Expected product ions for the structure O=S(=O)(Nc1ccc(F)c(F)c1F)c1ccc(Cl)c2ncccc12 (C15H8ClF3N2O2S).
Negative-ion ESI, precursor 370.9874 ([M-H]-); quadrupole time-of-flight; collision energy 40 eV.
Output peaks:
high: 287.0189; 146.0222; 370.9877. mid: 267.0131; 145.0144; 125.0086; 178.0064; 251.0424; 307.0251; 305.0091. low: 286.0106; 141.0029.
Collision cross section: 171.0
